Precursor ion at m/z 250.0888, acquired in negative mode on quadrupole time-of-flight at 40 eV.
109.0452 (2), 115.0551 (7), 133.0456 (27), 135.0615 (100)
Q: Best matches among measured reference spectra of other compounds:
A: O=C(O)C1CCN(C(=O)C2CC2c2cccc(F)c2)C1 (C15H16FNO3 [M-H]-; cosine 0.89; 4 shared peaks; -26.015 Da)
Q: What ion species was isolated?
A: [M-H]-
Q: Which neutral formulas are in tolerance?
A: C13H14FNO3 (+1.2 ppm), C6H14FN7OS (-1.5 ppm), C9H13N7S (+3.0 ppm), C6H11F2N7O2 (+7.4 ppm), C11H11F2N5 (-8.7 ppm); 16 CHNOPSFCl formulas within 10 ppm
Q: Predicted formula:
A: C13H14FNO3
Q: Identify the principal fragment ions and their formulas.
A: 135.0615 C9H8F-, 133.0456 C9H6F-, 115.0551 C9H7-
Q: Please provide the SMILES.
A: CC(=O)N1CC(C(=O)O)C(c2cccc(F)c2)C1
